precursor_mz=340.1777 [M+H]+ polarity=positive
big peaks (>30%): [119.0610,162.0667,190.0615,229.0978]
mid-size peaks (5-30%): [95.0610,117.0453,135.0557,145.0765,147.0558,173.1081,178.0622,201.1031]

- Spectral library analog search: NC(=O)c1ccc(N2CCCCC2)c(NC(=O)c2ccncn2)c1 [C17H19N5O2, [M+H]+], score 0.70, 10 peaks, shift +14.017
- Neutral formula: C18H21N5O2
- Major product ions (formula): 229.0978 C13H13N2O2+; 190.0615 C9H8N3O2+; 162.0667 C8H8N3O+; 119.0610 C7H7N2+; 95.0610 C5H7N2+
- Output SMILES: Cc1ccc(C(=O)Nc2cc(C(N)=O)ccc2N2CCCCC2)nn1
- MS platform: Bruker timsTOF Pro 2
- Which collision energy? 60 eV
- CCS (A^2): 186.2
